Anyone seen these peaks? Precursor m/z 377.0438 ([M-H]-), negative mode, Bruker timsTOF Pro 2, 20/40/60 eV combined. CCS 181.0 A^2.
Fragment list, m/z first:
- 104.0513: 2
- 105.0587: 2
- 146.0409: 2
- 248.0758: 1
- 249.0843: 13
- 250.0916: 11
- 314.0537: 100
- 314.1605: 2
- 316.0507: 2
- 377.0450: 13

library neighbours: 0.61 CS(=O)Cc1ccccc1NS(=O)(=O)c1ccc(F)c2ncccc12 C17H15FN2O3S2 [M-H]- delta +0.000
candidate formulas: C17H15FN2O3S2 (+0.7 ppm), C13H14F3N4O2PS (-4.3 ppm), C15H7ClN10O (+4.7 ppm), C18H5F3N6O (+8.9 ppm); 192 CHNOPSFCl formulas within 10 ppm
formula: C17H15FN2O3S2
fragments: 314.0537 C16H11FN2O2S-
groups: aniline nitrogen; sulfonamide; benzene ring; pyridine; aryl fluoride
smiles: CS(=O)Cc1cccc(NS(=O)(=O)c2ccc(F)c3ncccc23)c1
name: 8-fluoro-N-[3-(methanesulfinylmethyl)phenyl]quinoline-5-sulfonamide
